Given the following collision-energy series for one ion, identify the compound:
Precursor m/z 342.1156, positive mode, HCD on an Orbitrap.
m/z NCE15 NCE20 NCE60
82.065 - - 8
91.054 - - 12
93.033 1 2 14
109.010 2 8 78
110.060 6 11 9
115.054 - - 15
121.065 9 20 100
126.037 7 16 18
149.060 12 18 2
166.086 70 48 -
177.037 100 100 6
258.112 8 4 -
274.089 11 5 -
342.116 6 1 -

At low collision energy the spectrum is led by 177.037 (C10H9OS+); at high energy, 121.065 (C8H9O+) takes over.
What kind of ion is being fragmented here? [M+H]+
Peak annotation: 274.089 C15H16NO2S+, 177.037 C10H9OS+, 166.086 C9H12NO2+, 149.060 C9H9O2+, 126.037 C6H8NS+, 121.065 C8H9O+, 110.060 C6H8NO+, 109.010 C6H5S+
Best-fit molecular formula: C19H19NO3S
Inferred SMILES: COc1cccc(CC(=O)NCC(c2ccco2)c2cccs2)c1
Which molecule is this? N-[2-(furan-2-yl)-2-(thiophen-2-yl)ethyl]-2-(3-methoxyphenyl)acetamide
